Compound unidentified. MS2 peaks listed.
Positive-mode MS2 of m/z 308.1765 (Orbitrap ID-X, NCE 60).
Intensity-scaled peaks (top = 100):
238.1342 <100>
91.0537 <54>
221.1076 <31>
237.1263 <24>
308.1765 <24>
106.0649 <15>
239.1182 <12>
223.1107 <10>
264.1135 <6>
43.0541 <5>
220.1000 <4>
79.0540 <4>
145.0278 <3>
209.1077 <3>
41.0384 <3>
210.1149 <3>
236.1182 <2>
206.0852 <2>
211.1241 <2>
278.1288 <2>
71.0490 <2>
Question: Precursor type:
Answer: [M+H]+
Question: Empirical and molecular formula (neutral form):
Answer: C19H21N3O
Question: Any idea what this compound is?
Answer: N-[2-METHYL-5-(6-METHYL-1H-1,3-BENZODIAZOL-2-YL)PHENYL]BUTANAMIDE
Question: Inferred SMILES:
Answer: CCCC(=O)Nc1cc(-c2nc3ccc(C)cc3[nH]2)ccc1C
